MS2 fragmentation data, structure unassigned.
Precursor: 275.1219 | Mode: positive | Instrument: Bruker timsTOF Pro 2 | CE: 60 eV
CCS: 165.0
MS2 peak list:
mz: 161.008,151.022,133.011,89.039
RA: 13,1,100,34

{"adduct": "[M+H]+", "formula": "C15H18N2OS", "smiles": "CNCC1CCN(C(=O)c2ccc3sccc3c2)C1"}
